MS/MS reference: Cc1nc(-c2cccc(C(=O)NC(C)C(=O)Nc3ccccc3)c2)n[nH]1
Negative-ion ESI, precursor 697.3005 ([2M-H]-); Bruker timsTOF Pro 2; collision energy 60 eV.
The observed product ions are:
strong (>30%): 255.090 [C13H11N4O2-] 348.147 [C19H18N5O2-] 211.099 [C12H11N4-] 227.094 [C12H11N4O-]
medium (5-30%): 229.109 [C12H13N4O-] 92.052 [C6H6N-] 189.066 [C10H9N2O2-] 201.078 [C10H9N4O-] 158.073 [C9H8N3-]
weak (<5%): 256.088 158.069 183.071
